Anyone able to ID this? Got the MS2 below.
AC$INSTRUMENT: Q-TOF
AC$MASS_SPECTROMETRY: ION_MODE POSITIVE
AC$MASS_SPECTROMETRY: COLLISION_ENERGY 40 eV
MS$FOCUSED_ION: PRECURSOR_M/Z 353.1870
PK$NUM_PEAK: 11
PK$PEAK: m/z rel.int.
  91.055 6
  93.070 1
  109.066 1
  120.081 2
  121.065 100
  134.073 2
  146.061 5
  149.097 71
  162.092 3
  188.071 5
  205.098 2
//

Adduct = [M+H]+
Formula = C21H24N2O3
Smiles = CCC(NC(=O)c1ccc2c(c1)CCN2C(C)=O)c1ccc(OC)cc1
Name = 1-acetyl-N-[1-(4-methoxyphenyl)propyl]-2,3-dihydro-1H-indole-5-carboxamide
